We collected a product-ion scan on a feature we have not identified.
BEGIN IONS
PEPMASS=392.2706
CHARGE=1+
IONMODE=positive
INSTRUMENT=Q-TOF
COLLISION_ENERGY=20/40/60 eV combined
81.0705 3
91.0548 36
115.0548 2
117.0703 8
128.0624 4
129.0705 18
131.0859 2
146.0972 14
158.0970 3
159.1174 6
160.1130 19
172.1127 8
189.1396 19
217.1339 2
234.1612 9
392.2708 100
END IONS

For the [M+H]+ case the neutral comes to 392.2706 - 1.0073 = 391.2633 Da.
Formula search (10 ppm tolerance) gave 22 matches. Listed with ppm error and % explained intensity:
C22H34FN3O2 -0.5 ppm, 100%
C25H33N3O +2.5 ppm, 100%
C22H37N3OS -6.2 ppm, 100%
Candidate C25H33N3O preferred (+2.5 ppm, RDBE 11); candidates such as C22H34FN3O2 achieve the same coverage only with more heteroatom kinds.
Proposed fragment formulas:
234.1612 C13H20N3O+, loss of C12H14
189.1396 C12H17N2+, loss of C13H17NO
160.1130 C11H14N+, loss of C14H20N2O
146.0972 C10H12N+, loss of C15H22N2O
129.0705 C10H9+, loss of C15H25N3O
117.0703 C9H9+, loss of C16H25N3O
91.0548 C7H7+, loss of C18H27N3O; benzyl/tropylium
Rough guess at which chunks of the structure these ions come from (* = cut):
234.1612 *NC(=O)CN1CC(CN)C(c2ccccc2)C1
189.1396 *CN1CC(CN)C(c2ccccc2)C1
Answer: C25H33N3O, NCC1CN(CC(=O)NC(c2ccccc2)C2CCCC2)CC1c1ccccc1
